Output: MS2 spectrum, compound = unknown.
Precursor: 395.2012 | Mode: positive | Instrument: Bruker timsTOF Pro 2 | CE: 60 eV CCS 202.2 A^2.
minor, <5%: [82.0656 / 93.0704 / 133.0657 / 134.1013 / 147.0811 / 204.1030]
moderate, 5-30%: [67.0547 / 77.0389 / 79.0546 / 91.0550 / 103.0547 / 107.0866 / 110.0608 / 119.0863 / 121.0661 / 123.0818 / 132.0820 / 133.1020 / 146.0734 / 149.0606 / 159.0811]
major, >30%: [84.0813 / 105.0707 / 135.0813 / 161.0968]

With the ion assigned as [M+H]+, the free molecule has mass 395.2012 - 1.0073 = 394.1939.
Taking C20H30N2O4S from the 87 candidates at 10 ppm (+3.3 ppm error, RDBE 7).
Main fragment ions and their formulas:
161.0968 C11H13O+, loss of C9H18N2O3S
135.0813 C9H11O+, loss of C11H20N2O3S
133.1020 C10H13+, loss of C10H18N2O4S
107.0866 C8H11+, loss of C12H20N2O4S
105.0707 C8H9+, loss of C12H22N2O4S
91.0550 C7H7+, loss of C13H24N2O4S
84.0813 C5H10N+, loss of C15H21NO4S; tetrahydropyridinium (piperidine type)
79.0546 C6H7+, loss of C14H24N2O4S
77.0389 C6H5+, loss of C14H26N2O4S; phenyl
Conclusion: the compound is N(CC1(CS(C)(=O)=O)CC1)C(=O)N1CCC(Oc2ccc(C)c(C)c2)CC1, formula C20H30N2O4S.
